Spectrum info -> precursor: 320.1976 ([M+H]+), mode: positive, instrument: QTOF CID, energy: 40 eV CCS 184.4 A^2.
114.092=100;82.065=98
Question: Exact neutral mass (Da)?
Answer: 319.1896
Question: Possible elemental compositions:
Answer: C10H25N9OS (+0.1 ppm), C17H25N3O3 (+2.3 ppm), C15H22FN7 (-5.5 ppm); 17 CHNOPSFCl formulas within 10 ppm
Question: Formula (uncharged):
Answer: C17H25N3O3
Question: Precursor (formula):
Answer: C17H26N3O3+
Question: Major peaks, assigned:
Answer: 114.092 C6H12NO+; 82.065 C5H8N+
Question: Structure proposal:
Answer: COC1CC(C(=O)NCc2ccnc(OCC3CC3)c2)N(C)C1
Question: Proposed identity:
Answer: (2S,4S)-N-{[2-(cyclopropylmethoxy)pyridin-4-yl]methyl}-4-methoxy-1-methylpyrrolidine-2-carboxamide
